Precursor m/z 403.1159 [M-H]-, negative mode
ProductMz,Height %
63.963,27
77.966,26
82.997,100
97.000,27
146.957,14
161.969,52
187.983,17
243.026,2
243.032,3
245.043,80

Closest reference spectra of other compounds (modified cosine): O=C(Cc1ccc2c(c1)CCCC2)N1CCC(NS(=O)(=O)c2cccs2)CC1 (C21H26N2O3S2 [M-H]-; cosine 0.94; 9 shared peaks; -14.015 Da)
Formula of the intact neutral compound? C20H24N2O3S2
Functional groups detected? amide, sulfonamide, benzene ring, piperidine, thiophene
Annotation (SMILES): O=C(Cc1ccc2c(c1)CCC2)N1CCC(NS(=O)(=O)c2cccs2)CC1
Which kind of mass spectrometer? Bruker timsTOF Pro 2
Energy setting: 60 eV
Collision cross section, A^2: 203.9
